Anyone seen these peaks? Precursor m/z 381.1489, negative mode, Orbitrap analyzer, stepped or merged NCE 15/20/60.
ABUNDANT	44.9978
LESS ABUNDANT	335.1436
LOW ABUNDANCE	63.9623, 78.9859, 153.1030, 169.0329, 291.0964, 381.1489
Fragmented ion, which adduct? [M+HCOO]-. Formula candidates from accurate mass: C17H24N2O3S (-0.2 ppm), C11H23F3N2O6 (-0.4 ppm), C10H24N8OS2 (-2.2 ppm), C12H24F4N2O2S (+3.7 ppm), C10H21FN8O2S (+4.4 ppm); 23 CHNOPSFCl formulas within 5 ppm. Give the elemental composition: C17H24N2O3S. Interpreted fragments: 335.1436 C17H23N2O3S-. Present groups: amide; sulfone; secondary amine; benzene ring; pyrrolidine. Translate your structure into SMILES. CS(=O)(=O)c1ccccc1CCNC(=O)C12CCCC1NCC2.
